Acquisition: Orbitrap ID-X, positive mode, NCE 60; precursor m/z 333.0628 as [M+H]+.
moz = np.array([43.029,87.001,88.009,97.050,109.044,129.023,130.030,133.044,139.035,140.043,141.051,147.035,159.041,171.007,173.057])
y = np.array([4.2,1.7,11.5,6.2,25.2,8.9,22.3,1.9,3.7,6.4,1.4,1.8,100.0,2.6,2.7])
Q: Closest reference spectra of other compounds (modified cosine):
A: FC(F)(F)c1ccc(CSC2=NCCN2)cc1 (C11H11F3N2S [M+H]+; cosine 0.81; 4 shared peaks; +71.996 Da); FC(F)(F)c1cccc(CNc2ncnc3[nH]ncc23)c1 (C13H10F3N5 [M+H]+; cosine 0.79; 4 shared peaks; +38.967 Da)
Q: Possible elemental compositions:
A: C12H11F3N4O2S (+0.1 ppm), C15H13N2O5P (-2.1 ppm), C9H13ClN8O2S (-4.7 ppm); 48 CHNOPSFCl formulas within 5 ppm
Q: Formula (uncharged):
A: C12H11F3N4O2S
Q: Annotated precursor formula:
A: C12H12F3N4O2S+
Q: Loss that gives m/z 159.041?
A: C4H6N4O2S
Q: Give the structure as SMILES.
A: COC(=O)Nc1nc(SCc2cccc(C(F)(F)F)c2)n[nH]1
